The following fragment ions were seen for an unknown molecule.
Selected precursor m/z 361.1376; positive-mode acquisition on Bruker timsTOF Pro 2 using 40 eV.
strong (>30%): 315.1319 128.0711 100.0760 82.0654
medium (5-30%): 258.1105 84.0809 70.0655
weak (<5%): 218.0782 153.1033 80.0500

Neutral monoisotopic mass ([M+H]+): 361.1376 - 1.0073 = 360.1303 Da
97 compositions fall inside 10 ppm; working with C16H19F3N2O4 (+1.8 ppm; RDBE 7).
Assigned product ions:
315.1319 C15H18F3N2O2+, loss of formic acid (or H2O + CO) (CH2O2)
128.0711 C6H10NO2+, loss of C10H10F3NO2
100.0760 C5H10NO+, loss of C11H10F3NO3
82.0654 C5H8N+, loss of C11H12F3NO4
70.0655 C4H8N+, loss of C12H12F3NO4; pyrrolinium (proline/pyrrolidine immonium)
Substructures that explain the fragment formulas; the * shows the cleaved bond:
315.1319 *C1CCCN1CC(=O)NCCOc1ccc(C(F)(F)F)cc1
128.0711 *CN1CCCC1C(=O)O
100.0760 *C(=O)C1CCCN1*
82.0654 *CN1CCCC1*
Assigned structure O=C(CN1CCCC1C(=O)O)NCCOc1ccc(C(F)(F)F)cc1; molecular formula C16H19F3N2O4.
